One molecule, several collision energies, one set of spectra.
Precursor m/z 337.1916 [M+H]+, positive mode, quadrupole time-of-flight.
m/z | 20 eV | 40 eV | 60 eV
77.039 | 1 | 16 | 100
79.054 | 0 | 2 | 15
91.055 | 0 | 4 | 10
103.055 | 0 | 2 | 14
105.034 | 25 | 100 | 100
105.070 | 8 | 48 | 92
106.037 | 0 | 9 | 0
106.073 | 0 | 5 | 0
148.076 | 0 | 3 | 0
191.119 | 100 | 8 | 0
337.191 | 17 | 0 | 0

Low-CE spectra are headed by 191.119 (C11H15N2O+); high-CE spectra are headed by 77.039 (C6H5+).
Main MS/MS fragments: 191.119 C11H15N2O+, 105.070 C8H9+, 105.034 C7H5O+, 103.055 C8H7+, 91.055 C7H7+, 79.054 C6H7+, 77.039 C6H5+
Formula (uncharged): C21H24N2O2
Top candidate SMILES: CC(CC(=O)N1CCN(C(=O)c2ccccc2)CC1)c1ccccc1
